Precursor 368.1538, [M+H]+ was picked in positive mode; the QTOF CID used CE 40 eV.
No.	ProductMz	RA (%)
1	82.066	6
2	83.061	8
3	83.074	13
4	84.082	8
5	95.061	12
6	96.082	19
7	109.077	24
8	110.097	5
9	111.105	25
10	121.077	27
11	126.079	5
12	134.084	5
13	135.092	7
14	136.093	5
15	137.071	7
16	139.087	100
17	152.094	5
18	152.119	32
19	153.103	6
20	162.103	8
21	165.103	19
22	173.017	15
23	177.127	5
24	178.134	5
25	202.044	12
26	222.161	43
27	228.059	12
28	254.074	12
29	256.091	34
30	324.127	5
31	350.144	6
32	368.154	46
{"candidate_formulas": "C10H25Cl2F2N7O (-0.1 ppm), C13H20F3N5O4 (-0.6 ppm), C18H23ClFN3O2 (+0.7 ppm), C8H21ClF3N9O2 (+1.7 ppm), C15H27ClFN3O2S (-8.5 ppm); 74 CHNOPSFCl formulas within 10 ppm", "formula": "C18H23ClFN3O2", "smiles": "OCCn1nccc1C1CCN(CCOc2ccc(Cl)c(F)c2)CC1"}
